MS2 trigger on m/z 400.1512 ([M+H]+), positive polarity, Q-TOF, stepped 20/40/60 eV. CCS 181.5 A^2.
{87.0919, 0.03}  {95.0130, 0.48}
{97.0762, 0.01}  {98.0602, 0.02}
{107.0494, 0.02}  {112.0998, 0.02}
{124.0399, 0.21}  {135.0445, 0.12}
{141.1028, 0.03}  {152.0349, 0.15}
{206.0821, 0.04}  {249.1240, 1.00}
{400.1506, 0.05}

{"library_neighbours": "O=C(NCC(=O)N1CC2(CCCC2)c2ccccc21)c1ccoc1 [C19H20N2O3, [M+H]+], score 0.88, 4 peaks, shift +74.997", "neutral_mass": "399.1430", "formula": "C20H21N3O6", "fragments": "249.1240 C13H17N2O3+, 124.0399 C6H6NO2+, 95.0130 C5H3O2+", "smiles": "O=C(NCC(=O)N1CCN(C(=O)C2COc3ccccc3O2)CC1)c1ccco1"}
